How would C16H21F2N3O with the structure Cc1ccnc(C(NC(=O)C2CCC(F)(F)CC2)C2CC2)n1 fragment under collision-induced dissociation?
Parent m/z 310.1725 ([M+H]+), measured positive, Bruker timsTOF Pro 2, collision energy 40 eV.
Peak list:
79.0538 [4] 99.0608 [19] 119.0671 [4] 122.0718 [5] 131.0606 [7] 132.0686 [69] 145.0763 [24] 147.0922 [100] 164.1190 [7]
Ion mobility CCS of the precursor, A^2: 174.5
